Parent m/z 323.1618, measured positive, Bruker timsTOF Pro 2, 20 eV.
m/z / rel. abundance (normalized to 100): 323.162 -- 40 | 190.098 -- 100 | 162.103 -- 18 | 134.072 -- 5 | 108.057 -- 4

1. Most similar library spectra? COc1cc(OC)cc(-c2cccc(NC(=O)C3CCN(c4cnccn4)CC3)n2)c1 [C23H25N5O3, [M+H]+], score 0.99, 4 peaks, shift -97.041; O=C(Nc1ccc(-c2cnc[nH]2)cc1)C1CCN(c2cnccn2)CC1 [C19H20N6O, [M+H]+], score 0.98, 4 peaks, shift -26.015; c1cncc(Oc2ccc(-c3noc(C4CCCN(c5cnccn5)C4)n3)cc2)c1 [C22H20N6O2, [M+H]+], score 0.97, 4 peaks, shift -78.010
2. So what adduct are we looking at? [M+H]+
3. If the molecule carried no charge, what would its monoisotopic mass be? 322.1542
4. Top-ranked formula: C17H18N6O
5. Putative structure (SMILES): O=C(Nc1ccc2c[nH]nc2c1)C1CCN(c2cnccn2)CC1
